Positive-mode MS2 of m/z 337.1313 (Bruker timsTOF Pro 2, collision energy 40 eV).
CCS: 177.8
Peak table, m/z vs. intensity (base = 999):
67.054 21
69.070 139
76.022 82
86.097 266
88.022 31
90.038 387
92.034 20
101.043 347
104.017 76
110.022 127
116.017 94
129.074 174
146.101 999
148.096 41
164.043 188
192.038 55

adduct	[M+H]+
neutral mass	336.1232
formula	C13H19F3N4OS
rdbe	5
groups	urea; thioether; pyrazole; trifluoromethyl
smiles	FC(F)(F)Cn1cc(NC(=O)N2CCSC(C(C)C)C2)cn1
